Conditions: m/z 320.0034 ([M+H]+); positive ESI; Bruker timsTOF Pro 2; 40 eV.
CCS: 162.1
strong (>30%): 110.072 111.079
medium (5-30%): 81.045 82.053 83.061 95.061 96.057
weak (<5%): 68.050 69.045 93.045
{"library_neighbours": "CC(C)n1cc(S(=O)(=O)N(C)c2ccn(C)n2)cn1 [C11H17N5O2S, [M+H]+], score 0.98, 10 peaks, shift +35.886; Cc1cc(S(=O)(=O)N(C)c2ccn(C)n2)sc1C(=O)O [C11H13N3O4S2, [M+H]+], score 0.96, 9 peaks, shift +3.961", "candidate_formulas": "C11H11Cl2N3O2S (+3.8 ppm), C7H9ClF3N5S2 (+6.7 ppm), C8H15Cl2N3O2S2 (-6.7 ppm), C6H9Cl2F2N7S (-7.5 ppm), C12H3ClF5N3 (+8.0 ppm); 68 CHNOPSFCl formulas within 10 ppm", "formula": "C11H11Cl2N3O2S", "fragments": "110.072 C5H8N3+; 96.057 C4H6N3+; 95.061 C5H7N2+; 83.061 C4H7N2+; 82.053 C4H6N2+; 81.045 C4H5N2+", "groups": "sulfonamide, benzene ring, pyrazole, aryl chloride", "smiles": "CN(c1ccn(C)n1)S(=O)(=O)c1cccc(Cl)c1Cl"}
